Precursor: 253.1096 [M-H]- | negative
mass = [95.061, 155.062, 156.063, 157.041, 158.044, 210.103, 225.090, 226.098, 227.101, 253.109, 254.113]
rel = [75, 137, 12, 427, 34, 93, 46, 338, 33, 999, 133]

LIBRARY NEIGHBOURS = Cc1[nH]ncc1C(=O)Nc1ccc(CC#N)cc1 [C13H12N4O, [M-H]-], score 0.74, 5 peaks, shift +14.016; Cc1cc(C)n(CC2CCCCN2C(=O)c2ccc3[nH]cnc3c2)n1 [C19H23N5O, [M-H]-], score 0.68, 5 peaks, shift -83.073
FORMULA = C14H14N4O
FRAGMENTS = 226.098 C13H12N3O-; 210.103 C13H12N3-; 157.041 C9H5N2O-
SMILES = N(C(=O)c1cc(CC)n[nH]1)c1ccc(CC#N)cc1
INSTRUMENT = Bruker timsTOF Pro 2
COLLISION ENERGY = 20 eV
CCS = 165.1
